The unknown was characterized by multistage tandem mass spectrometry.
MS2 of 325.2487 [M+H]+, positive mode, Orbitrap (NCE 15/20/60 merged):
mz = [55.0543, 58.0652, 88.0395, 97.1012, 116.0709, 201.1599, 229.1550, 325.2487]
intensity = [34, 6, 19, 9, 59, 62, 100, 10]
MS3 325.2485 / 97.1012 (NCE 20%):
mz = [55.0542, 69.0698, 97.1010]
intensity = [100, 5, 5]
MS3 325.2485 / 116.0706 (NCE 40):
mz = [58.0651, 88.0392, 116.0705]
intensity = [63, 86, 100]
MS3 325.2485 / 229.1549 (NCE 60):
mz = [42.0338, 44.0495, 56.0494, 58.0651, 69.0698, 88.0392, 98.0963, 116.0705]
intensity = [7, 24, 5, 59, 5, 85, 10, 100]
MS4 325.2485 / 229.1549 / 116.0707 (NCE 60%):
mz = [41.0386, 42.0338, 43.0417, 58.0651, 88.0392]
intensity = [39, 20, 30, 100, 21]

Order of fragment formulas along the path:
C18H33N2O3+, minus C11H20N2O3 gives C7H13+
C18H33N2O3+, minus C13H23NO gives C5H10NO2+
C18H33N2O3+, minus C7H12 gives C11H21N2O3+, minus C6H11NO gives C5H10NO2+
FORMULA	C18H32N2O3
SMILES	CC(C)CC1C(=O)NCCCN1C(=O)COC1CCC(C)CC1
